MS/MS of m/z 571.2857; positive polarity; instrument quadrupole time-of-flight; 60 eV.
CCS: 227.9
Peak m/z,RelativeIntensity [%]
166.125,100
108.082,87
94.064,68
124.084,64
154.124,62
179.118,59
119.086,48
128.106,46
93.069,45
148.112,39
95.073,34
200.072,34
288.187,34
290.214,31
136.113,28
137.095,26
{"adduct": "[2M+H]+", "neutral_mass": "285.1399", "formula": "C14H23NO3S", "precursor_ion": "C28H47N2O6S2+", "fragments": "154.124 C9H16NO+, 119.086 C9H11+, 108.082 C7H10N+, 94.064 C6H8N+, 93.069 C7H9+", "rdbe": "4", "groups": "sulfonamide", "smiles": "O=S(=O)(CC1CCC1)N1CC2(CCCO2)C1C1CC1", "name": "2-cyclobutylmethanesulfonyl-1-cyclopropyl-5-oxa-2-azaspiro[3.4]octane"}
